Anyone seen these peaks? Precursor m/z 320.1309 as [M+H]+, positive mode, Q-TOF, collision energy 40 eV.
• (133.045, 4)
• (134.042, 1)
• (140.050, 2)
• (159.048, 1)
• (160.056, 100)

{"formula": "C18H14FN5", "groups": "aniline nitrogen; benzene ring; pyridine; aryl fluoride", "smiles": "Fc1cc(CNc2cccc(-c3nnc[nH]3)c2)c2ncccc2c1"}
